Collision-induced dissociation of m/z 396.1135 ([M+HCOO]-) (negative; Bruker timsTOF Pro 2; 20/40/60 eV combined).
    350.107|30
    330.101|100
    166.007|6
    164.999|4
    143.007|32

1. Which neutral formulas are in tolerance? C17H19ClFN3O2 (+0.9 ppm), C14H23Cl2F4N (+2.6 ppm), C12H19ClF5N3O (+4.6 ppm), C12H19F2N5O3S (-6.7 ppm); 75 CHNOPSFCl formulas within 10 ppm
2. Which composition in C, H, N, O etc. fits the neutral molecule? C17H19ClFN3O2
3. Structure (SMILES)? Cc1nn(C)cc1C1OCCC1NC(=O)Cc1cccc(Cl)c1F
4. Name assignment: 2-(3-chloro-2-fluorophenyl)-N-[(2R,3S)-2-(1,3-dimethyl-1H-pyrazol-4-yl)oxolan-3-yl]acetamide
